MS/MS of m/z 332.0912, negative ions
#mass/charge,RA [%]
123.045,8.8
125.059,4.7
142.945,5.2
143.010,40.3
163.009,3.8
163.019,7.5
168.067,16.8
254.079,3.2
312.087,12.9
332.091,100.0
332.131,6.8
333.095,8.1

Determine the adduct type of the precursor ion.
[M-H]-
Candidate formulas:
C9H17F2N3O8 (+0.3 ppm), C15H15F4NO3 (-1.0 ppm), C10H16ClF4N5O (+1.6 ppm), C11H21ClFNO7 (-1.7 ppm); 74 CHNOPSFCl formulas within 10 ppm
Suggest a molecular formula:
C15H15F4NO3
What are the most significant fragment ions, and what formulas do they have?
312.087 C15H13F3NO3-, 254.079 C13H11F3NO-, 168.067 C8H10NO3-, 143.010 C7H2F3-, 123.045 C7H7O2-
SMILES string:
O=C(NC1CCC(C(=O)O)CC1)c1cc(C(F)(F)F)ccc1F
Instrument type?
Bruker timsTOF Pro 2
Energy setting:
20/40/60 eV combined
CCS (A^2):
179.1
